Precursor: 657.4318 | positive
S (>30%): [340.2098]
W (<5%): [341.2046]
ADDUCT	[2M+Na]+
FORMULA	C17H27N5O
FRAGMENTS	340.2098 C17H27N5NaO+
INSTRUMENT	Bruker timsTOF Pro 2
COLLISION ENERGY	20 eV
CCS	266.6
